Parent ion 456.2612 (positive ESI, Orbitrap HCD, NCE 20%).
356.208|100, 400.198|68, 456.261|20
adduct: [M+H]+
neutral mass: 455.2533
candidate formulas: C24H33N5O4 (+1.5 ppm), C20H37F3N3O3P (+3.2 ppm), C19H34ClN9O2 (+3.3 ppm); 45 CHNOPSFCl formulas within 5 ppm
formula: C24H33N5O4
smiles: c1ccc(-n2nc(C)cc2N2CCN(C3CC(C(=O)O)N(C(=O)OC(C)(C)C)C3)CC2)cc1
